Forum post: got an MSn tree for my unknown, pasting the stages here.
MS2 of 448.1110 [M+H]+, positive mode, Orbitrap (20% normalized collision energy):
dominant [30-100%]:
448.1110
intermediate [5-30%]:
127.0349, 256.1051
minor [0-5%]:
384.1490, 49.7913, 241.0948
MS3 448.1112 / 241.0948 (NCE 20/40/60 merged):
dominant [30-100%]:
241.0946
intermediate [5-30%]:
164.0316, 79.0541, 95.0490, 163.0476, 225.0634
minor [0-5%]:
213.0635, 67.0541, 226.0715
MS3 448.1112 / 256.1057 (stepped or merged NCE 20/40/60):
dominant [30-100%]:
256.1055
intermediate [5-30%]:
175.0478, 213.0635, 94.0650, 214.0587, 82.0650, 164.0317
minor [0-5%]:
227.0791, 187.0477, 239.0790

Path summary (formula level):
C19H19F5N3O2S+, minus C7H7F2NO2S gives C12H12F3N2+
C19H19F5N3O2S+, minus C7H6F2O2S gives C12H13F3N3+
Formula: C19H18F5N3O2S
Smiles: O=S(=O)(Cc1cc(F)ccc1F)N1CCC2CN(c3ccc(C(F)(F)F)cn3)CC21
